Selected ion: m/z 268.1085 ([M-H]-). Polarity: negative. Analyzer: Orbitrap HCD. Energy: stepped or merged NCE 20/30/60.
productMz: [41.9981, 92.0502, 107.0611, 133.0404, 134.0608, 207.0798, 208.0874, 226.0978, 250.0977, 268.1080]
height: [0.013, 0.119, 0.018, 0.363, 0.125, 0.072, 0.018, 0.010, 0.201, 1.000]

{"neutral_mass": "269.1164", "precursor_ion": "C15H14N3O2-", "fragments": "250.0977 C15H12N3O-, 207.0798 C13H9N3-, 134.0608 C8H8NO-, 133.0404 C7H5N2O-, 92.0502 C6H6N-", "neutral_losses": "H2O (water) to 250.0977", "formula": "C15H15N3O2", "rdbe": "10", "groups": "amide; aniline nitrogen; benzene ring", "smiles": "CC(=O)Nc1ccc(C(=O)Nc2ccccc2N)cc1", "name": "Tacedinaline"}
